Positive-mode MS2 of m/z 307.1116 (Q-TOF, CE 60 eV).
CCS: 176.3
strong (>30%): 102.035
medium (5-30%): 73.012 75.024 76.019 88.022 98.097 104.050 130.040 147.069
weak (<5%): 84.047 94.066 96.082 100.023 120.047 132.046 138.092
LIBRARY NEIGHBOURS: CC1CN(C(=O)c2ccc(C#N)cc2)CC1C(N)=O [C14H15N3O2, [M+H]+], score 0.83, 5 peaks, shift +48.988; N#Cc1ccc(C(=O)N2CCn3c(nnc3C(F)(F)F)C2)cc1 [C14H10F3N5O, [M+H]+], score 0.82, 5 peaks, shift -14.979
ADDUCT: [M+H]+
NEUTRAL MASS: 306.1038
FORMULA: C15H18N2O3S
SMILES: CC1CN(C(=O)COc2ccc(C#N)cc2)CC(C)S1=O
